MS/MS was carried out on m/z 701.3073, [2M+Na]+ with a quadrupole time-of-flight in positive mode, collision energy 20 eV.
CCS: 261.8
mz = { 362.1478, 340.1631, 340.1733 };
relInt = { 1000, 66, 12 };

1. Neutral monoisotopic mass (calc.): 339.1583
2. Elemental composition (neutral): C19H21N3O3
3. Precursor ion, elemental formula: C38H42N6NaO6+
